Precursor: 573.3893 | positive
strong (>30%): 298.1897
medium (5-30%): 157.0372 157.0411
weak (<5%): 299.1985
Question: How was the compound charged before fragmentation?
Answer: [2M+Na]+
Question: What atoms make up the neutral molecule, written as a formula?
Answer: C16H25N3O
Question: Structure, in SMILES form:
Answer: C(=O)(NCc1ccccn1)N1CCCC1CC(C)(C)C
Question: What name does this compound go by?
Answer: 2-(2,2-dimethylpropyl)-N-[(pyridin-2-yl)methyl]pyrrolidine-1-carboxamide
Question: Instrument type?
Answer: Bruker timsTOF Pro 2
Question: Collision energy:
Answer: 60 eV
Question: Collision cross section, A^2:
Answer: 241.4
